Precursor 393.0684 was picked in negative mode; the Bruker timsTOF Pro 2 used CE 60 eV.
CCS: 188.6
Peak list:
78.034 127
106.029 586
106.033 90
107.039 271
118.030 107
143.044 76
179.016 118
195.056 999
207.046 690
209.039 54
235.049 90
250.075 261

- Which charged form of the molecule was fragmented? [M-H]-
- Assigned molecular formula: C18H19ClN2O4S
- SMILES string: COc1ccc(NS(=O)(=O)c2cc(NC(=O)C3CCC3)ccc2Cl)cc1
